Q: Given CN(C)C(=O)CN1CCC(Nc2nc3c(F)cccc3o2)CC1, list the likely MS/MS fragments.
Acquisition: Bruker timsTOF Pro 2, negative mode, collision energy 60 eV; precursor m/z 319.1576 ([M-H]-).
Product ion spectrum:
# minor, below 5%
102.0227,103.0067,177.0474
# intermediate, 5-30%
122.0282
# dominant, above 30% of base peak
130.0173,150.0243
